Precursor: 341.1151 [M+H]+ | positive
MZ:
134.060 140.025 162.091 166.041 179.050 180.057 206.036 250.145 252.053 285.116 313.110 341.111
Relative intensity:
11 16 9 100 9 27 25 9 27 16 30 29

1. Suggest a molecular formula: C18H17ClN4O
2. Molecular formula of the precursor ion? C18H18ClN4O+
3. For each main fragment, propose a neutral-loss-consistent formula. 134.060 C8H8NO+
4. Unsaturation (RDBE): 12
5. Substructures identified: amide; benzene ring; aryl chloride
6. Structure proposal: Cc1cccc(NC(=O)c2nnn(-c3cc(C)ccc3Cl)c2C)c1
7. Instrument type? Orbitrap ID-X
8. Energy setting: 20% (normalized)
